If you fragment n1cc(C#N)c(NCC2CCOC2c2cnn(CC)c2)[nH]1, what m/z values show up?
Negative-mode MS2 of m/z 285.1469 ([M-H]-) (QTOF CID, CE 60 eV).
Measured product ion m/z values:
m/z = 65.0155; ab = 10
m/z = 90.0097; ab = 5
m/z = 92.0251; ab = 12
m/z = 106.0297; ab = 100
m/z = 117.0219; ab = 3
m/z = 119.0374; ab = 11
CCS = 167.9
